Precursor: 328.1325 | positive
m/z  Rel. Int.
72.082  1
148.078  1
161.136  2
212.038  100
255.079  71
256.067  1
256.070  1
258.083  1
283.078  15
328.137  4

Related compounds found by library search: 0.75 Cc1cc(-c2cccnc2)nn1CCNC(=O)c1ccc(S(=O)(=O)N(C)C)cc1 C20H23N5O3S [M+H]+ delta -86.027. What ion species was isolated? [M+H]+. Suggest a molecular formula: C14H21N3O4S. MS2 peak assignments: 255.079 C11H15N2O3S+; 212.038 C9H10NO3S+. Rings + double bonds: 6. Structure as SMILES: CCNC(=O)C(C)NC(=O)c1ccc(S(=O)(=O)N(C)C)cc1. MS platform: Bruker timsTOF Pro 2. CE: 20 eV. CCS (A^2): 183.7.
